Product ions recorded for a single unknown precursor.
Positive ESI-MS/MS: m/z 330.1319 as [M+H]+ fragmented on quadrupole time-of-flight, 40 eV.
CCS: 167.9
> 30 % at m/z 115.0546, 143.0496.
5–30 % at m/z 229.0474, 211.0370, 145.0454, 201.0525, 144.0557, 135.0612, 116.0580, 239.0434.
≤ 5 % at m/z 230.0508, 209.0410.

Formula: C16H18F3NO3
Smiles: O=C(NCC1CCOC1)C1CC1c1ccccc1OC(F)(F)F
